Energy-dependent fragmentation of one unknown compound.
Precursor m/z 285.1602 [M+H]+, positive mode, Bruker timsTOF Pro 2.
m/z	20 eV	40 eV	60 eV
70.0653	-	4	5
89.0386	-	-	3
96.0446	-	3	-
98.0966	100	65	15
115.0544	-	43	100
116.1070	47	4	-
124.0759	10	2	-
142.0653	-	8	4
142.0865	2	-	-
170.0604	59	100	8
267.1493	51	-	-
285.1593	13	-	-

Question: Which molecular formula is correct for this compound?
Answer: C17H20N2O2
Question: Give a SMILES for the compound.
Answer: CC1(O)CCCN(C(=O)c2ccc(-c3ccccc3)[nH]2)C1
